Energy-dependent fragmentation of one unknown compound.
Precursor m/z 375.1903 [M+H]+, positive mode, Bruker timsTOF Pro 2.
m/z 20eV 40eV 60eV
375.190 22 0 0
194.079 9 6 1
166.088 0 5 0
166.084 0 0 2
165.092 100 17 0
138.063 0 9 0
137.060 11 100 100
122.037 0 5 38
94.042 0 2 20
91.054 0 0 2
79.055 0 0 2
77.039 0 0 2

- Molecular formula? C18H25F3N2O3
- SMILES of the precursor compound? CCOc1ccc(CNC(=O)C2CCN(CC(F)(F)F)CC2)cc1OC
